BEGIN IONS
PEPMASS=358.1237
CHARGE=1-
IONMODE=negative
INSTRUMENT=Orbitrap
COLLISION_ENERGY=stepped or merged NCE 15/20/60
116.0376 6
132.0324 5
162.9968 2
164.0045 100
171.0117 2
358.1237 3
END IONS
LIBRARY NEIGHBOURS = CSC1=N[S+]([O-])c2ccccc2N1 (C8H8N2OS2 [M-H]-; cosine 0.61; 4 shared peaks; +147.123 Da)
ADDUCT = [M-H]-
FORMULA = C18H21N3O3S
FRAGMENTS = 164.0045 C7H4N2OS-; 116.0376 C7H4N2-
SMILES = COCCCOc1ccnc(C[S+]([O-])c2nc3ccccc3[nH]2)c1C
NAME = Rabeprazole
